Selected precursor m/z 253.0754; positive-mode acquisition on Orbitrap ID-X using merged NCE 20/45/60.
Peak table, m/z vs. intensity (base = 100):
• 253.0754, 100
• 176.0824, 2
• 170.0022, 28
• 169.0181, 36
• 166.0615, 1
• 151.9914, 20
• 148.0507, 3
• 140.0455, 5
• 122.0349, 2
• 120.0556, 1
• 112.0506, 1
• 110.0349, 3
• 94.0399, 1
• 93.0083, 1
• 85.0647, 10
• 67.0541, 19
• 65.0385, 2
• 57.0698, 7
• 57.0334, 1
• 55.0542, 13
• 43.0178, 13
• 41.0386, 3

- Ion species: [M+H]+
- Neutral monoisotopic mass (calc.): 252.0681
- Annotated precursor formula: C10H13N4O2S+
- For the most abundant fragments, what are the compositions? 169.0181 C5H5N4OS+; 151.9914 C5H2N3OS+; 85.0647 C5H9O+; 67.0541 C5H7+; 57.0698 C4H9+; 55.0542 C4H7+; 43.0178 C2H3O+; 41.0386 C3H5+
- Fragment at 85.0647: C5H9O+
- What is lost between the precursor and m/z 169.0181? C5H8O
- Which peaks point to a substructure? 57.0698 = butyl cation
- What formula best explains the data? C10H12N4O2S
- Unsaturation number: 7
- What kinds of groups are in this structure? imidazole; pyrimidine
- What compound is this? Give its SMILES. O=c1[nH]c(=S)n(CC2CCCO2)c2nc[nH]c12
